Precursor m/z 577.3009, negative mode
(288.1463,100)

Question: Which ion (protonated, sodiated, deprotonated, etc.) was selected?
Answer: [2M-H]-
Question: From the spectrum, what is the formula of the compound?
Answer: C14H19N5O2
Question: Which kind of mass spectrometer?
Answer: Bruker timsTOF Pro 2
Question: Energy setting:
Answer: 20 eV
Question: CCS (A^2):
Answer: 229.5
